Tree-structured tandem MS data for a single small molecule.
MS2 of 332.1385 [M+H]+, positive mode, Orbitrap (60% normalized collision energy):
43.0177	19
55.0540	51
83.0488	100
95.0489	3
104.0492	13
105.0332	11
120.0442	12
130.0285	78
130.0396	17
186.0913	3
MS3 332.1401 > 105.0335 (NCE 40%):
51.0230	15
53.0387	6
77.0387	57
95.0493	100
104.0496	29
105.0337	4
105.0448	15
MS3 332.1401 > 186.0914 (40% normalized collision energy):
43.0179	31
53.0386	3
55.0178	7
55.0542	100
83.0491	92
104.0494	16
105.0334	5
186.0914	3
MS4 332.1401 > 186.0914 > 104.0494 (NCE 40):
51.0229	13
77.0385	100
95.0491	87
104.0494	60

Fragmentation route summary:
C20H18N3O2+ -(C13H13N3O)-> C7H5O+
C20H18N3O2+ -(C8H6N2O)-> C12H12NO+ -(C5H6O)-> C7H6N+
- Composition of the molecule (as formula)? C20H17N3O2
- Annotation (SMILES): Cc1oc(-c2ccccc2)nc1CCNC(=O)c1cccc(C#N)c1
